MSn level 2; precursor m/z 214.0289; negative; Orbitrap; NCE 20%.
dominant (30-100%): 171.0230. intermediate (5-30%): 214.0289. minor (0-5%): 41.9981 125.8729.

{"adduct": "[M-H]-", "formula": "C7H9N3O3S", "smiles": "NC(=O)NS(=O)(=O)c1ccc(N)cc1", "name": "Sulfacarbamide"}
